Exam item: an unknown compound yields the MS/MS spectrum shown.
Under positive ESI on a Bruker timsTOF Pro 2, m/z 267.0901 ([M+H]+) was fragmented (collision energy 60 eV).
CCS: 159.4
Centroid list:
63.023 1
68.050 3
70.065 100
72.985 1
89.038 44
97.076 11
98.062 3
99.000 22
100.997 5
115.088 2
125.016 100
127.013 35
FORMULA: C13H15ClN2O2
SMILES: O=C(Cc1cccc(Cl)c1)NC1CCCNC1=O
